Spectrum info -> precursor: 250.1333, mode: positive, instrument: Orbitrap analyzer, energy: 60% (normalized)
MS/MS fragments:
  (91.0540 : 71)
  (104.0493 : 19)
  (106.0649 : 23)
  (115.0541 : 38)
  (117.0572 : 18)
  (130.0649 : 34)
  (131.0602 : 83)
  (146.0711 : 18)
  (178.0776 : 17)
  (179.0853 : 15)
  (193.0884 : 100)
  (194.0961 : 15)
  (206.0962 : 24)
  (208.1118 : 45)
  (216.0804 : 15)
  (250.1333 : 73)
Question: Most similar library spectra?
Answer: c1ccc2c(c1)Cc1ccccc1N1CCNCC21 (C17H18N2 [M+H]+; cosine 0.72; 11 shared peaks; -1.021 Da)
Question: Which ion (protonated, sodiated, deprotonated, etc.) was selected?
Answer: [M+H]+
Question: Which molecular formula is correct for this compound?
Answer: C16H15N3
Question: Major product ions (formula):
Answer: 208.1118 C15H14N+; 206.0962 C15H12N+; 193.0884 C14H11N+; 131.0602 C8H7N2+; 130.0649 C9H8N+; 115.0541 C9H7+; 106.0649 C7H8N+; 91.0540 C7H7+
Question: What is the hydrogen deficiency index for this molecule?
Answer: 11
Question: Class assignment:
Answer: Organoheterocyclic compounds > Benzazepines > Dibenzazepines
Question: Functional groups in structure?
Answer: aniline nitrogen; guanidine; benzene ring
Question: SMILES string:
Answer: NC1=NCC2c3ccccc3Cc3ccccc3N12
Question: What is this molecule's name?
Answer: epinastine
